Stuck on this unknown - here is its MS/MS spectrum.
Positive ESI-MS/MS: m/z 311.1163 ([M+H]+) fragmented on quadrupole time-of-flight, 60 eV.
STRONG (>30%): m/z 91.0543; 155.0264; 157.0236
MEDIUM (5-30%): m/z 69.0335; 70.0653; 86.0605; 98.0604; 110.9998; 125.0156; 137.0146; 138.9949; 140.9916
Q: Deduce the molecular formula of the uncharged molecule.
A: C15H19ClN2O3
Q: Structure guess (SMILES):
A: COC(=O)CC(NC(=O)C1CCNC1)c1ccc(Cl)cc1
Q: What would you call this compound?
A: methyl (3S)-3-(4-chlorophenyl)-3-[(pyrrolidin-3-yl)formamido]propanoate
